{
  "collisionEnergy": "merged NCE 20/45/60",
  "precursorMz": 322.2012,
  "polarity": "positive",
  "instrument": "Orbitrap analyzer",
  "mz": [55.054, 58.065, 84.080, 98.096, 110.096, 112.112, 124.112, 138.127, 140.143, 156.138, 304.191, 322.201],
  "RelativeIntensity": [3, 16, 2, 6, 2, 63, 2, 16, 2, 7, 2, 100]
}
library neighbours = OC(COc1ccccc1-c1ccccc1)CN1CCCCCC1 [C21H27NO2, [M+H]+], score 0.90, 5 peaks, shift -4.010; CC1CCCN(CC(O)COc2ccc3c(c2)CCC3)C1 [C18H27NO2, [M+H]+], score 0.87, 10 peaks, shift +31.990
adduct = [M+H]+
formula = C18H27NO4
smiles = COc1cc(C(C)=O)ccc1OCC(O)CN1CCCCCC1
